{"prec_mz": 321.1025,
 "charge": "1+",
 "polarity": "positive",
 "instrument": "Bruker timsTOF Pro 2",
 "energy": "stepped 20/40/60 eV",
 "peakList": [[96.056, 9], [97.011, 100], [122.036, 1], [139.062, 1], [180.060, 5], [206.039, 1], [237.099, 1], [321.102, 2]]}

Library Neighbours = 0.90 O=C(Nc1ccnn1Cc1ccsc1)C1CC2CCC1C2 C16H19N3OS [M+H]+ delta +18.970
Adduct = [M+H]+
Neutral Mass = 320.0943
Candidate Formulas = C14H16N4O3S (+2.8 ppm), C13H18ClFN2O4 (+4.1 ppm), C13H19Cl2FN4 (-5.8 ppm), C11H20N4O3S2 (-7.7 ppm); 73 CHNOPSFCl formulas within 10 ppm
Formula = C14H16N4O3S
Fragments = 180.060 C8H10N3S+; 97.011 C5H5S+; 96.056 C4H6N3+
Smiles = O=C(Nc1ccnn1Cc1cccs1)NC1CC(C(=O)O)C1
Name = (1r,3r)-3-[({1-[(thiophen-2-yl)methyl]-1H-pyrazol-5-yl}carbamoyl)amino]cyclobutane-1-carboxylic acid
